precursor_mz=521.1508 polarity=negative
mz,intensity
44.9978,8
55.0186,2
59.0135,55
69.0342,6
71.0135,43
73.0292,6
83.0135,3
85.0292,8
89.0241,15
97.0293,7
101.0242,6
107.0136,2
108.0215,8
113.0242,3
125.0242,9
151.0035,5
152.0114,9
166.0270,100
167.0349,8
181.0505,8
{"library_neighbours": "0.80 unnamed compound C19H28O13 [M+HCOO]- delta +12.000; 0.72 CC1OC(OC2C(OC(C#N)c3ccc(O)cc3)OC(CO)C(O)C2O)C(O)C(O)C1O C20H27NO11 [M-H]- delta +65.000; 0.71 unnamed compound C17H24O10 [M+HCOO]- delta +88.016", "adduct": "[M+HCOO]-", "candidate_formulas": "C20H28O13 (-0.8 ppm), C23H26FN2O6P (+2.8 ppm), C24H26ClF5O2 (-3.3 ppm); 175 CHNOPSFCl formulas within 5 ppm", "formula": "C20H28O13", "fragments": "166.0270 C8H6O4-; 152.0114 C7H4O4-; 89.0241 C3H5O3-; 71.0135 C3H3O2-; 59.0135 C2H3O2-", "class": "Organic oxygen compounds > Organooxygen compounds > Carbohydrates and carbohydrate conjugates", "smiles": "COC(=O)c1ccc(OC)cc1OC1OC(COC2OCC(O)C(O)C2O)C(O)C(O)C1O", "name": "Primeverin", "instrument": "Orbitrap ID-X", "collision_energy": "NCE 60"}
